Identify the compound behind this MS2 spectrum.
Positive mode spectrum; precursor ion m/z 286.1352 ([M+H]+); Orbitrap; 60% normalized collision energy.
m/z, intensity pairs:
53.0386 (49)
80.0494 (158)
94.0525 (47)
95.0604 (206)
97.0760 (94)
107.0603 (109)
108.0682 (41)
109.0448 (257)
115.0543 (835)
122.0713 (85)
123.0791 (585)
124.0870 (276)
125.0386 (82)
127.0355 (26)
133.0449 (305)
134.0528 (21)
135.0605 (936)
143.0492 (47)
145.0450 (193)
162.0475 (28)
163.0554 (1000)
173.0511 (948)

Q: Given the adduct [M+H]+, what is the neutral mass? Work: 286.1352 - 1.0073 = 285.1279 Da.
Exam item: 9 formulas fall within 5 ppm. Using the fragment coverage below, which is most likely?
C8H18ClF2N7 -0.4 ppm, 47%
C16H16FN3O +0.6 ppm, 100%
C13H17F2N3O2 -3.4 ppm, 80%
Formula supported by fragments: C16H16FN3O, +0.6 ppm, RDBE 10.
Diagnostic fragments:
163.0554 C10H8FO+, loss of C6H9N3
145.0450 C10H6F+, loss of C6H11N3O
135.0605 C9H8F+, loss of C7H9N3O
133.0449 C9H6F+, loss of C7H11N3O
124.0870 C6H10N3+, loss of C10H7FO
123.0791 C6H9N3+, loss of C10H8FO
115.0543 C9H7+, loss of C7H10FN3O
109.0448 C7H6F+, loss of C9H11N3O; fluorobenzyl
95.0604 C5H7N2+, loss of C11H10FNO
Best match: Cc1cc(CNC(=O)C2CC2c2ccc(F)cc2)ncn1 [C16H16FN3O]
